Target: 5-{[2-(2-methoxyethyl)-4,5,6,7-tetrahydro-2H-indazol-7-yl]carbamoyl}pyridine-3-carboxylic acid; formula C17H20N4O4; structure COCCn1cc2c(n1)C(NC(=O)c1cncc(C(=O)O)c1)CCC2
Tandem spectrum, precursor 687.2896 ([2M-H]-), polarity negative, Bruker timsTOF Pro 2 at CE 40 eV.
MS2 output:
Abundant: 343.141 | Less abundant: 267.125
Collision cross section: 252.8
